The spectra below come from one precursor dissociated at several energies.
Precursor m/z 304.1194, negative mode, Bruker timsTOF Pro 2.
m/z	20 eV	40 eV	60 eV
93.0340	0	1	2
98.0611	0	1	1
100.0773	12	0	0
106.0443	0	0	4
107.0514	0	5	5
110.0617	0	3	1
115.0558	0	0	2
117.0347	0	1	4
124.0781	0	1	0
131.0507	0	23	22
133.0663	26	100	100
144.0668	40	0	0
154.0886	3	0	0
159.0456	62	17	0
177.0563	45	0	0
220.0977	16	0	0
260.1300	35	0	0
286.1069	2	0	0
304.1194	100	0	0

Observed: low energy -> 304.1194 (C16H18NO5-) base peak; high energy -> 133.0663 (C9H9O-) base peak.
Ion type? [M-H]-. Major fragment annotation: 260.1300 C15H18NO3-; 220.0977 C12H14NO3-; 177.0563 C10H9O3-; 159.0456 C10H7O2-; 144.0668 C6H10NO3-; 133.0663 C9H9O-; 131.0507 C9H7O-; 100.0773 C5H10NO-. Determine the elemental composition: C16H19NO5. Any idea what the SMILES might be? O=C(O)CC1CN(C(=O)C2COc3ccccc3C2)CCO1.
